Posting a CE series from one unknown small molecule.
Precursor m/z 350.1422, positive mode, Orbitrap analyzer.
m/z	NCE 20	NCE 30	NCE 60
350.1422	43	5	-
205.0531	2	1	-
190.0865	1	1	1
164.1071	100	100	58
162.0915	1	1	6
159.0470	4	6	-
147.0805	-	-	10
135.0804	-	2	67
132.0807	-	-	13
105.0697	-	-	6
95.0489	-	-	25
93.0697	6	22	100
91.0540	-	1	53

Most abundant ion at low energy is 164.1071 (C10H14NO+); at high energy it is 93.0697 (C7H9+).
Q: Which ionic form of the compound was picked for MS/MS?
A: [M+H]+
Q: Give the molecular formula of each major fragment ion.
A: 164.1071 C10H14NO+; 147.0805 C10H11O+; 135.0804 C9H11O+; 132.0807 C9H10N+; 95.0489 C6H7O+; 93.0697 C7H9+; 91.0540 C7H7+
Q: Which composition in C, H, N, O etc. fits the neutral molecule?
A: C18H23NO4S
Q: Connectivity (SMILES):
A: c1cc2c(c(OC)c1)CCN(C(=O)C1CC13CCS(=O)(=O)CC3)C2
